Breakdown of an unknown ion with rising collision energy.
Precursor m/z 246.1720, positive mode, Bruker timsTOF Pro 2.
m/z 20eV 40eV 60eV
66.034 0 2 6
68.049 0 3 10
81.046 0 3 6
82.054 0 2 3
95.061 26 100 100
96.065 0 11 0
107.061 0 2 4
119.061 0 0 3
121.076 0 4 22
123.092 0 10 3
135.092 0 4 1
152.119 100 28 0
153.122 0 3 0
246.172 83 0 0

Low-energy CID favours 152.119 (C8H14N3+), whereas high-energy CID favours 95.061 (C5H7N2+).
How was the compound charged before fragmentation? [M+H]+. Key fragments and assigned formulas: 152.119 C8H14N3+, 121.076 C7H9N2+, 95.061 C5H7N2+, 68.049 C4H6N+. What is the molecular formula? C13H19N5. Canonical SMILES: Cc1n[nH]cc1CNCC1CCc2nccn2C1.
